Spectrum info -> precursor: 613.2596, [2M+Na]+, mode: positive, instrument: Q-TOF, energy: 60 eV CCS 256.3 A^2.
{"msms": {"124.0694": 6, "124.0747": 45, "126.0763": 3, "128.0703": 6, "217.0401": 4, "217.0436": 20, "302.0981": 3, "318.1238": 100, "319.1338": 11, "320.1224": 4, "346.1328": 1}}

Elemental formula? C14H21N3O2S
What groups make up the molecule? alcohol, urea, piperidine, thiazole
Candidate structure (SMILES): CC1CCc2nc(NC(=O)N3CCC(O)CC3)sc2C1
